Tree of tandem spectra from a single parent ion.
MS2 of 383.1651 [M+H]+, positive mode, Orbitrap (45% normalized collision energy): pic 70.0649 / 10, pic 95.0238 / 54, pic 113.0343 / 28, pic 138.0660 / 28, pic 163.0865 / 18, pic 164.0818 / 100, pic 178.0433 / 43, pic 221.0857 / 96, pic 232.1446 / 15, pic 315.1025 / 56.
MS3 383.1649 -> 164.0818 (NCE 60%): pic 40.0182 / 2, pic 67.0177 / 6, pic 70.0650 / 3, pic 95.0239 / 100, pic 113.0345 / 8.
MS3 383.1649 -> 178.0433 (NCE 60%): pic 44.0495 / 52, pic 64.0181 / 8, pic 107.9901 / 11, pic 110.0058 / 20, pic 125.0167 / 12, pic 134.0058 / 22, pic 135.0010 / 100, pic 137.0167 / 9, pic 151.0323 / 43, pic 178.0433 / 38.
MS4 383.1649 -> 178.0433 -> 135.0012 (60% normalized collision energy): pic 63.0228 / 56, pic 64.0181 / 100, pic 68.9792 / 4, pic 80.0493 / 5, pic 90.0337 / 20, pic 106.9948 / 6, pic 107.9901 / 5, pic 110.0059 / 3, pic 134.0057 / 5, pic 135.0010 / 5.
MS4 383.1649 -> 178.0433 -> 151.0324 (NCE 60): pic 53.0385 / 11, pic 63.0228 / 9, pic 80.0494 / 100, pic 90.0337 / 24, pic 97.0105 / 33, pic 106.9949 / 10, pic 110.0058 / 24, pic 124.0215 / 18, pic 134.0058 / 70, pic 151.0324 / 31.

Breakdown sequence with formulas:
C19H23N6OS+ -(C11H13N3S)-> C8H10N3O+
C19H23N6OS+ -(C11H15N3O)-> C8H8N3S+ -(C2H5N)-> C6H3N2S+
C19H23N6OS+ -(C11H15N3O)-> C8H8N3S+ -(CHN)-> C7H7N2S+
1. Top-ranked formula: C19H22N6OS
2. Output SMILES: O=C(c1ccnn1C1CCCC1)N1CCN(c2ncnc3ccsc23)CC1
